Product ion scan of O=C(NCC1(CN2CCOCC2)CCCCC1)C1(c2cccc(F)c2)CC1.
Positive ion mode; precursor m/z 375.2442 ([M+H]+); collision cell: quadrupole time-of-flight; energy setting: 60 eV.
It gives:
163.0555|2; 135.0609|100; 133.0453|14; 115.0545|29; 109.1014|2; 109.0451|16; 100.0759|5; 67.0546|4
